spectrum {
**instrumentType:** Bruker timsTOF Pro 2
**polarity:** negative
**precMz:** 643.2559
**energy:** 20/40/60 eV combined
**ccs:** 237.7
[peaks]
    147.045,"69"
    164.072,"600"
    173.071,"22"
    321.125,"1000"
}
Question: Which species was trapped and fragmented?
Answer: [2M-H]-
Question: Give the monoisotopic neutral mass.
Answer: 322.1317
Question: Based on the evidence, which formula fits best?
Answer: C19H18N2O3
Question: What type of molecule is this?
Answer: Organic acids and derivatives / Carboxylic acids and derivatives
Question: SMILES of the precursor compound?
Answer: O=C(Cc1c[nH]c2ccccc12)NC(Cc1ccccc1)C(=O)O
Question: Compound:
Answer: indole-3-acetyl-phenylalanine
